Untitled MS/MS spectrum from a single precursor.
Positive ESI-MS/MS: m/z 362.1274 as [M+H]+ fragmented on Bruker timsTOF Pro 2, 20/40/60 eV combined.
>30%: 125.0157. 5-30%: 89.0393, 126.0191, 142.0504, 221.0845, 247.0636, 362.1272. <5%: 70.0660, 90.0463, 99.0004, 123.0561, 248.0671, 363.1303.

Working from [M+H]+: M = 362.1274 - 1.0073 = 361.1201 Da.
89 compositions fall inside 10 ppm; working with C18H20ClN3O3 (+2.2 ppm; RDBE 10).
Annotated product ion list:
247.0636 C13H12ClN2O+, loss of C5H9NO2
221.0845 C12H14ClN2+, loss of C6H7NO3
142.0504 C6H8NO3+, loss of C12H13ClN2
125.0157 C7H6Cl+, loss of C11H15N3O3; chlorobenzyl
89.0393 C7H5+, loss of C11H16ClN3O3
Substructure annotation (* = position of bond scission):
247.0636 *C(=O)c1c(C)nn(Cc2ccc(Cl)cc2)c1C
221.0845 *c1c(C)nn(Cc2ccc(Cl)cc2)c1C
142.0504 *C(=O)N1CCC(C(=O)O)C1
125.0157 *Cc1ccc(Cl)cc1
Top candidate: 1-{1-[(4-chlorophenyl)methyl]-3,5-dimethyl-1H-pyrazole-4-carbonyl}pyrrolidine-3-carboxylic acid, C18H20ClN3O3, SMILES Cc1nn(Cc2ccc(Cl)cc2)c(C)c1C(=O)N1CCC(C(=O)O)C1
